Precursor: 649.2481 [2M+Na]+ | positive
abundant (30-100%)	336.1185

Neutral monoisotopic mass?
313.1290
From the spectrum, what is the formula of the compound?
C16H18F3NO2
MS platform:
Bruker timsTOF Pro 2
Collision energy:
20/40/60 eV combined
CCS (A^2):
247.5
